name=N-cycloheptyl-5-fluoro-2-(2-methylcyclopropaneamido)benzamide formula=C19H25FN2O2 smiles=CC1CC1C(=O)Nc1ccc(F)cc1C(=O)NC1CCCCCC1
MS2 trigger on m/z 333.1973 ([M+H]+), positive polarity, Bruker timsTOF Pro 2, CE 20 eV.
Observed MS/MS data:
220.0774 , 1000; 114.1282 , 592; 83.0491 , 105; 97.1015 , 59; 251.1557 , 41
